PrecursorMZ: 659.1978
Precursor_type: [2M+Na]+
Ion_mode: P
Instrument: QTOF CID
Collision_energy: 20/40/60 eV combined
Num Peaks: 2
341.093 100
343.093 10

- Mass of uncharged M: 318.1038
- Empirical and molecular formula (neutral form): C16H18N2O3S
- Precursor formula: C32H36N4NaO6S2+
- Main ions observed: 341.093 C16H18N2NaO3S+
- Identify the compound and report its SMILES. CCNC(=O)c1c(NC(=O)c2ccco2)sc2c1CCCC2
- What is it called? N-[3-(ethylcarbamoyl)-4,5,6,7-tetrahydro-1-benzothiophen-2-yl]furan-2-carboxamide
